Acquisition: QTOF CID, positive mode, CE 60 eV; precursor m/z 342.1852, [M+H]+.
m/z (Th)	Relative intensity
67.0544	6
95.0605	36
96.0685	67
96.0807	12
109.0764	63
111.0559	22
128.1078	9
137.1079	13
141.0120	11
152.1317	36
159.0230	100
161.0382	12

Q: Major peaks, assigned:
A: 161.0382 C5H9N2O2S+; 152.1317 C9H16N2+; 141.0120 C5H5N2OS+; 137.1079 C8H13N2+; 109.0764 C6H9N2+; 96.0807 C6H10N+; 96.0685 C5H8N2+; 95.0605 C5H7N2+
Q: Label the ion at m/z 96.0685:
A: C5H8N2+
Q: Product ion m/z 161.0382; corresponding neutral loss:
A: C11H19NO
Q: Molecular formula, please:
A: C16H27N3O3S
Q: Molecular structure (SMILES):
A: C(C(C)C)n1nc(C)c(S(=O)(=O)N2CCOCC23CCC3)c1C
